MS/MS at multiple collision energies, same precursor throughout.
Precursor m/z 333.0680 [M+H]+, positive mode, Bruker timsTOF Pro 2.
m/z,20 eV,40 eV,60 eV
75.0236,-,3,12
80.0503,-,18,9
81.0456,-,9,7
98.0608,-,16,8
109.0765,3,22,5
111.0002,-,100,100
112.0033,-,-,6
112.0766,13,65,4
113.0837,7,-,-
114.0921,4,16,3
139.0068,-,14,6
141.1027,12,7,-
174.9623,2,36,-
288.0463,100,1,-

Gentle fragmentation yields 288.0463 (C12H15ClNO3S+) as the main ion, while stronger fragmentation makes 111.0002 (C6H4Cl+) the main ion.
Q: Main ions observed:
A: 288.0463 C12H15ClNO3S+, 174.9623 C6H4ClO2S+, 141.1027 C7H13N2O+, 114.0921 C6H12NO+, 112.0766 C6H10NO+, 111.0002 C6H4Cl+, 109.0765 C6H9N2+, 98.0608 C5H8NO+
Q: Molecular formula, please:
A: C13H17ClN2O4S
Q: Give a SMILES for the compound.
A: COCC1(C(N)=O)CCCN1S(=O)(=O)c1ccc(Cl)cc1
